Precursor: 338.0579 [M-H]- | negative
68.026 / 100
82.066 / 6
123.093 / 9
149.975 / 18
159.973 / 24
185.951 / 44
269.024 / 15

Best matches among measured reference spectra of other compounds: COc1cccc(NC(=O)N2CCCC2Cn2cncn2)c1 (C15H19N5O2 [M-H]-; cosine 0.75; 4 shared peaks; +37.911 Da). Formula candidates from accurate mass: C13H15ClN5O2P (0.0 ppm), C14H15Cl2N5O (-0.6 ppm), C9H21Cl2FN3O3P (-8.8 ppm), C12H16ClF2N3O2S (+9.4 ppm); 101 CHNOPSFCl formulas within 10 ppm. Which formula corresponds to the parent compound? C14H15Cl2N5O. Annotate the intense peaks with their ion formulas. 185.951 C7H2Cl2NO-; 159.973 C6H4Cl2N-; 149.975 C7HClNO-; 123.093 C7H11N2-; 82.066 C5H8N-; 68.026 C2H2N3-. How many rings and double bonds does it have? 9. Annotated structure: O=C(Nc1cccc(Cl)c1Cl)N1CCCC(n2ccnn2)C1. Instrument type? Bruker timsTOF Pro 2. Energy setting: 40 eV. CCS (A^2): 174.5.
